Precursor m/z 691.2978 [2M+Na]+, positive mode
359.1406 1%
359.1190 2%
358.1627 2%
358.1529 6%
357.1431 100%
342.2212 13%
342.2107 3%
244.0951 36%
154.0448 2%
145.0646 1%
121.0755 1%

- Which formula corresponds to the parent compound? C17H22N2O5
- Substructures: carboxylic acid; amide; benzene ring; morpholine
- Assigned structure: CC(=O)NC(CC(=O)N1CCOCC1C(=O)O)c1ccc(C)cc1
- MS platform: Bruker timsTOF Pro 2
- CE: stepped 20/40/60 eV
- Collision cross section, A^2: 266.5
